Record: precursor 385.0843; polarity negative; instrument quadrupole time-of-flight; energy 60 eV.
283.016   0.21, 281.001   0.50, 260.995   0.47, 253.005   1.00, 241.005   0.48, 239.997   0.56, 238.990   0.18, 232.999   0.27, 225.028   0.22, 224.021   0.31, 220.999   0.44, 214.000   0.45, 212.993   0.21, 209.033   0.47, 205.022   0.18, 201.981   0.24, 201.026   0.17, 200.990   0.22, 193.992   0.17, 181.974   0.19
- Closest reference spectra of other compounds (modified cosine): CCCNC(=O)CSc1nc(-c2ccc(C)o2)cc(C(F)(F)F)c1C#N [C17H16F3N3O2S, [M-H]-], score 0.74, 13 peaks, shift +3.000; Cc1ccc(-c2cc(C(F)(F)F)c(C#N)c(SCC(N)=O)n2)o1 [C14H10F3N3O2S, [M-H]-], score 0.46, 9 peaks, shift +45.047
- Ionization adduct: [M-H]-
- Exact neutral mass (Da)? 386.0912
- Formula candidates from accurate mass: C17H17F3N2O3S (+1.0 ppm), C16H16F2N2O7 (-2.5 ppm), C14H25Cl2N2O4P (-3.4 ppm), C12H12F2N8O5 (+4.4 ppm); 183 CHNOPSFCl formulas within 10 ppm
- Which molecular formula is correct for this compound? C17H17F3N2O3S
- rdbe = 9
- What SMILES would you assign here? Cc1ccc(-c2cc(C(F)(F)F)c(C#N)c(SCC(C)(CO)CO)n2)o1
